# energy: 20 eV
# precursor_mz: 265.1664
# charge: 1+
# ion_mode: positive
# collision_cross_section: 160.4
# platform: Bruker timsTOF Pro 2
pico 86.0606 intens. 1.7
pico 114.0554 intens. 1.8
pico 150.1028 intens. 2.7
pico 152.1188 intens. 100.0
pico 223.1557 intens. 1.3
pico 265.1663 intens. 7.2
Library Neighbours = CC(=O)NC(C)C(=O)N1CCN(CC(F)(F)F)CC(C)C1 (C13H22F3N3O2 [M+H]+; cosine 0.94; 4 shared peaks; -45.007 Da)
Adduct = [M+H]+
Neutral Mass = 264.1586
Formula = C13H20N4O2
Fragments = 152.1188 C8H14N3+
Groups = amide; piperidine; imidazole
Smiles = CC(=O)NC(C)C(=O)N1CCC(c2c[nH]cn2)CC1
